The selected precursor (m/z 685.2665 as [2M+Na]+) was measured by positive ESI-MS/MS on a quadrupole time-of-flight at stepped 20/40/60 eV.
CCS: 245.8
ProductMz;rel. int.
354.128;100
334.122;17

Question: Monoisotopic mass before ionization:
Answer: 331.1384
Question: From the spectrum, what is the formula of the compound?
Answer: C19H19F2NO2
Question: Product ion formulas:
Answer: 334.122 C19H18FNNaO2+
